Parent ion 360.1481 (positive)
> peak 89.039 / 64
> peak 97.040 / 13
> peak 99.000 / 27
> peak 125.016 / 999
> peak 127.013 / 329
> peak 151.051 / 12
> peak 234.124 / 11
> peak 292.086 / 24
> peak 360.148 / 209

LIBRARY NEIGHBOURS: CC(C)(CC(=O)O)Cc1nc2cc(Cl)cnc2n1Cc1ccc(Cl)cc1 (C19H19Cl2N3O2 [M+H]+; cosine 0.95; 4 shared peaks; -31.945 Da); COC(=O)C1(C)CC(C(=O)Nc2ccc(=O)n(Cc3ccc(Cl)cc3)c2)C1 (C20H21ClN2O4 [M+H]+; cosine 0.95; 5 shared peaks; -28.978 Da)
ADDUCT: [M+H]+
NEUTRAL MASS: 359.1401
FORMULA: C19H22ClN3O2
DIAGNOSTIC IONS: 125.016 = chlorobenzyl
SMILES: CCn1nc(C(=O)N(Cc2ccccc2Cl)C2CCCC2)ccc1=O
INSTRUMENT: Bruker timsTOF Pro 2
COLLISION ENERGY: stepped 20/40/60 eV
CCS: 175.0
